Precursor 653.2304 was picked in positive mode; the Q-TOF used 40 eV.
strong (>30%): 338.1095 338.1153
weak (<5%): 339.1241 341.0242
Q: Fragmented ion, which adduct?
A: [2M+Na]+
Q: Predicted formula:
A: C16H17N3O4
